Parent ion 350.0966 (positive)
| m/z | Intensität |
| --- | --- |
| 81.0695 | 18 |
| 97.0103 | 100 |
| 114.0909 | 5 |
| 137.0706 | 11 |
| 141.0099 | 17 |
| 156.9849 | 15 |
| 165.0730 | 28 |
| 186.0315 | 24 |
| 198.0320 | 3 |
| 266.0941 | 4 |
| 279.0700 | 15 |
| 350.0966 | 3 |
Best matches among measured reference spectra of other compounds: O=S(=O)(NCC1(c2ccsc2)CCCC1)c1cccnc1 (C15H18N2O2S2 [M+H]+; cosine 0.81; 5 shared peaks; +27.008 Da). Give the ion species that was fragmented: [M+H]+. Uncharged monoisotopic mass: 349.0903. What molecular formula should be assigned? C18H20ClNO2S. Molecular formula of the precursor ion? C18H21ClNO2S+. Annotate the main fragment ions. 279.0700 C17H13NOS+; 266.0941 C14H17ClNO2+; 198.0320 C9H9ClNO2+; 186.0315 C8H9ClNO2+; 165.0730 C10H13S+; 141.0099 C7H6ClO+; 97.0103 C5H5S+; 81.0695 C6H9+. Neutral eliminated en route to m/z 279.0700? CH8ClO. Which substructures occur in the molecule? amide; benzene ring; thiophene; aryl chloride. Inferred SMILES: O=C(COc1ccc(Cl)cc1)NCC1(c2ccsc2)CCCC1. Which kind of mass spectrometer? Orbitrap ID-X. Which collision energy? 30% (normalized).
